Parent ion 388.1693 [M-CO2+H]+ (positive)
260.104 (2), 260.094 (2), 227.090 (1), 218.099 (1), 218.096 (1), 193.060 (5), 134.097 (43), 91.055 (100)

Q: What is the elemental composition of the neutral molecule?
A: C21H25N3O5S
Q: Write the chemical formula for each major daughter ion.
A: 193.060 C9H9N2O3+; 134.097 C9H12N+; 91.055 C7H7+
Q: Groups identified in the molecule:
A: amide; sulfonamide; carbamate; benzene ring; piperazine
Q: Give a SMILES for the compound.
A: CC(NC(=O)OCc1ccccc1)C(=O)N1CCN(S(=O)(=O)c2ccccc2)CC1
Q: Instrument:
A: Bruker timsTOF Pro 2
Q: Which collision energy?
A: 40 eV
Q: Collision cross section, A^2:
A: 187.5
